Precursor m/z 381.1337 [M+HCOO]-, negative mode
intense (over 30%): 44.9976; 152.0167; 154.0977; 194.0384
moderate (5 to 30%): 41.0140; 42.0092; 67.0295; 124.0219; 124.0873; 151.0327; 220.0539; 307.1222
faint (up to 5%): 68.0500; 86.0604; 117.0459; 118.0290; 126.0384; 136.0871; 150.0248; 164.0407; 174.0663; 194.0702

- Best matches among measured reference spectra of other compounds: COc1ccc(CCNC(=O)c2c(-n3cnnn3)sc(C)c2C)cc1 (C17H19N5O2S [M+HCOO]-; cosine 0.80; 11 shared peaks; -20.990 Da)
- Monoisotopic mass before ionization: 336.1368
- Which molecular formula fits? C14H20N6O2S
- Precursor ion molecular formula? C15H21N6O4S-
- how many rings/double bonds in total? 8
- What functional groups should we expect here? amide; tertiary amine; morpholine; thiophene
- Elucidated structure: c1(C)c(C)sc(-n2cnnn2)c1C(=O)NCCN1CCOCC1
- Instrument: Orbitrap ID-X
- Which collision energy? 60% (normalized)
